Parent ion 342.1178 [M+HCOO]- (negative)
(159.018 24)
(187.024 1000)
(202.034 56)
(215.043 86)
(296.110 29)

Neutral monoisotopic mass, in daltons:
297.1201
Empirical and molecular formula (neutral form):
C13H14F3N5
Write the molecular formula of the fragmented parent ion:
C14H15F3N5O2-
Exercise: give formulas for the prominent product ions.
202.034 C6H3F3N5-; 187.024 C6H2F3N4-
Loss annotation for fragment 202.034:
C8H12O2
Unsaturation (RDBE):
8
Detected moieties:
trifluoromethyl
Annotation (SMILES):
FC(F)(F)c1nnc2ccc(NCC3CC=CCC3)nn12
Compound:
N-[(cyclohex-3-en-1-yl)methyl]-3-(trifluoromethyl)-[1,2,4]triazolo[4,3-b]pyridazin-6-amine
Instrument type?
Bruker timsTOF Pro 2
CE:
40 eV
CCS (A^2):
248.7
